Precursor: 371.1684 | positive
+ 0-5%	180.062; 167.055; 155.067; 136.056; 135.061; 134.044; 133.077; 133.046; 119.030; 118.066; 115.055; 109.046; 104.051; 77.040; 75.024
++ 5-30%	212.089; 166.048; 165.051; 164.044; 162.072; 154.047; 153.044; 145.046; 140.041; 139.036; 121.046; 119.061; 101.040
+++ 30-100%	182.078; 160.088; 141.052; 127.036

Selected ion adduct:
[M+H]+
Which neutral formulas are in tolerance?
C20H20F2N4O (+1.6 ppm), C22H26O3S (+2.3 ppm), C23H19FN4 (+4.7 ppm), C18H30Cl2F2O (-8.3 ppm), C11H24ClFN8O3 (-8.8 ppm); 80 CHNOPSFCl formulas within 10 ppm
Best-fit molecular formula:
C20H20F2N4O
Precursor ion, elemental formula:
C20H21F2N4O+
Compound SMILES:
Cn1c(CN2CCOC(c3ccc(F)cc3F)C2)nnc1-c1ccccc1
Which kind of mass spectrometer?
Bruker timsTOF Pro 2
CE:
60 eV
Collision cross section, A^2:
189.8
